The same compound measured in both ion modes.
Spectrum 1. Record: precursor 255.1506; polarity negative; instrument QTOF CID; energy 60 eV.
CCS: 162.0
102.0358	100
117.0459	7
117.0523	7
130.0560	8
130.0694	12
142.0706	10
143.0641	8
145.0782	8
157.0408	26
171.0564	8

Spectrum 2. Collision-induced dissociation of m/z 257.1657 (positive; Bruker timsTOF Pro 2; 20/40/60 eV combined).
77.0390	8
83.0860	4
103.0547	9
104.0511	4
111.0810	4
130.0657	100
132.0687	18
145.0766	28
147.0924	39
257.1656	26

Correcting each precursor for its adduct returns 256.1579 from 255.1506 as [M-H]-, 256.1584 from 257.1657 as [M+H]+.
formula: C16H20N2O
fragments: from the [M-H]- precursor, 171.0564 C10H7N2O-, 157.0408 C9H5N2O-, 145.0782 C9H9N2-, 143.0641 C9H7N2-, 130.0560 C8H6N2-
smiles: C=CC(C)(C)CC(=O)Nc1c(C)[nH]c2ccccc12
